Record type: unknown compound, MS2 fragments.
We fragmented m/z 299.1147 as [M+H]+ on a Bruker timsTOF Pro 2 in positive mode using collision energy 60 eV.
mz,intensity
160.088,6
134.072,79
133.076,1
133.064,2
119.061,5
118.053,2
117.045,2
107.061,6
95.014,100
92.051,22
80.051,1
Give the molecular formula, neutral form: C15H14N4O3. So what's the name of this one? N-(1H-1,3-benzodiazol-2-yl)-2-[(furan-3-yl)formamido]propanamide. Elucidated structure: CC(NC(=O)c1ccoc1)C(=O)Nc1nc2ccccc2[nH]1.
